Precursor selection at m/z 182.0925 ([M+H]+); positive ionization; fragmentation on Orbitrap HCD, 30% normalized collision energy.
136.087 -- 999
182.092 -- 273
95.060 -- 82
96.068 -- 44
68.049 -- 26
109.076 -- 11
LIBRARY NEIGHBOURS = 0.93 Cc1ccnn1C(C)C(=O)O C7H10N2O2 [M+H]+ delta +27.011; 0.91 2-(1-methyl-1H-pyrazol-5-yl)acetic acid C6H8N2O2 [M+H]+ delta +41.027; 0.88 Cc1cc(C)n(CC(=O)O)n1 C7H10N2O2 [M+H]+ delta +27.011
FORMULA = C8H11N3O2
FRAGMENTS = 136.087 C7H10N3+
GROUPS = carboxylic acid
SMILES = Cn1nc(C2CC2)nc1CC(=O)O
